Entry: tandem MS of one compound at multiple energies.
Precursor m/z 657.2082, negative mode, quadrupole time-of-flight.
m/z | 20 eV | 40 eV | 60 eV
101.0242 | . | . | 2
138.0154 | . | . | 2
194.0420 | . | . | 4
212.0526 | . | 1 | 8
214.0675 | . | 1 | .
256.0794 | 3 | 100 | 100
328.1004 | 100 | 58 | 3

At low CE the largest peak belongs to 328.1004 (C15H16F2NO5-); by high CE, 256.0794 (C12H12F2NO3-) is largest.
Which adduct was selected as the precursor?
[2M-H]-
Fragmentation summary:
328.1004 C15H16F2NO5-, 256.0794 C12H12F2NO3-
So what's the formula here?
C15H17F2NO5
Proposed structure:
O=C(O)CCN(Cc1ccc(F)c(F)c1)C(=O)C1COCCO1
